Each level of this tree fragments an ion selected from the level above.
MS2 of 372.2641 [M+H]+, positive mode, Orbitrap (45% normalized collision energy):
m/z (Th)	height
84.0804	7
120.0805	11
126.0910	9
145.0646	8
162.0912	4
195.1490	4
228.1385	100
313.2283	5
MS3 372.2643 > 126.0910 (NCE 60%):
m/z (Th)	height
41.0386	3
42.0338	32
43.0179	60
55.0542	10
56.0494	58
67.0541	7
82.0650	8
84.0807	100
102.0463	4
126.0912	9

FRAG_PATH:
C22H34N3O2+ -(C15H22N2O)-> C7H12NO+
Q: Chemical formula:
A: C22H33N3O2
Q: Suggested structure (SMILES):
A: CC(=O)NC(CC(=O)N1CCCC1CN1CCCCC1)c1ccc(C)cc1
